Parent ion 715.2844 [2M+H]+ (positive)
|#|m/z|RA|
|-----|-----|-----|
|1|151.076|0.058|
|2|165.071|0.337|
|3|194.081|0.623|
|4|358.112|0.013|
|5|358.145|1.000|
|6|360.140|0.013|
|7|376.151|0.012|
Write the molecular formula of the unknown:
C20H20FNO4
MS2 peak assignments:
358.145 C20H21FNO4+, 194.081 C10H12NO3+, 165.071 C10H10FO+
Structure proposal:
O=C(NC1CCCOc2c(F)cccc21)c1ccc2c(c1)OCCCO2
Instrument:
Bruker timsTOF Pro 2
CE:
stepped 20/40/60 eV
Collision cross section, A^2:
260.2
